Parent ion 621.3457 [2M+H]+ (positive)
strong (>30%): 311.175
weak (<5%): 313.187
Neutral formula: C19H22N2O2. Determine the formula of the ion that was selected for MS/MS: C38H45N4O4+. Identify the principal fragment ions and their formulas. 311.175 C19H23N2O2+. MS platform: Bruker timsTOF Pro 2. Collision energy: 20 eV. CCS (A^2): 262.1.
